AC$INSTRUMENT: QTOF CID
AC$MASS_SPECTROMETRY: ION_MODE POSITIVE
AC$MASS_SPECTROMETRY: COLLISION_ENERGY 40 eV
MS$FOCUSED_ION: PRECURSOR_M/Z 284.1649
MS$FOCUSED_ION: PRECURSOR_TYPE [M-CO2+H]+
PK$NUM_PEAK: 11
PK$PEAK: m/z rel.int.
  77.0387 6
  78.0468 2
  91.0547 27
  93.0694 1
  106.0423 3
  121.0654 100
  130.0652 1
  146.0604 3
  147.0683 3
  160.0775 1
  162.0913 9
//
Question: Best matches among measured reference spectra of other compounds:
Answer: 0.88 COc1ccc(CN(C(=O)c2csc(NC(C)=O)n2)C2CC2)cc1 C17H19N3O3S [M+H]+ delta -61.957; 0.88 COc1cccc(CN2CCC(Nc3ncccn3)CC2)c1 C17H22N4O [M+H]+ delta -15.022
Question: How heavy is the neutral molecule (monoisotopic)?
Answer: 327.1471
Question: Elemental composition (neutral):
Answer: C19H21NO4
Question: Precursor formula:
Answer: C18H22NO2+
Question: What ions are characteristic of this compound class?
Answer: 91.0547 = benzyl/tropylium; 77.0387 = phenyl
Question: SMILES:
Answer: COc1cccc(C(C(=O)O)N2CCc3c(cccc3OC)C2)c1
